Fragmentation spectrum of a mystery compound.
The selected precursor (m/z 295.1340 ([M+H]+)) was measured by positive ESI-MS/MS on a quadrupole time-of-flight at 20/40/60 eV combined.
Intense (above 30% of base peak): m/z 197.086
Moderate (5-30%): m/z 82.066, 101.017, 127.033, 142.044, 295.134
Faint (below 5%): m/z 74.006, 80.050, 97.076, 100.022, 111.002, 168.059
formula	C12H18N6OS
smiles	CCc1noc(CN2CCN(c3nc(C)ns3)CC2)n1
